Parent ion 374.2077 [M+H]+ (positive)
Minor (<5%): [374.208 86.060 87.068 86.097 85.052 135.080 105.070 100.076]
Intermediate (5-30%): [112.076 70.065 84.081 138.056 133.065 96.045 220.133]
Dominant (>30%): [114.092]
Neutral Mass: 373.2002
Formula: C20H27N3O4
Rdbe: 9
Smiles: CCc1noc(C)c1C(=O)NCc1cccc(OCCN2CCOCC2)c1
Instrument: Bruker timsTOF Pro 2
Collision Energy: 40 eV
Ccs: 184.0
